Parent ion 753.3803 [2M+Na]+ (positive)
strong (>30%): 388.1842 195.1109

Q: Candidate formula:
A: C18H27N3O5
Q: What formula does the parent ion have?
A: C36H54N6NaO10+
Q: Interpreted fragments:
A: 388.1842 C18H27N3NaO5+, 195.1109 C8H16N2NaO2+
Q: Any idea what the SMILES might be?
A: CCOC(=O)c1c(C)[nH]c(C(=O)N2CCCN(C(=O)OCC)CC2)c1C
Q: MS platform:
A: Bruker timsTOF Pro 2
Q: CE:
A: 60 eV
Q: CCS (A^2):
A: 265.9
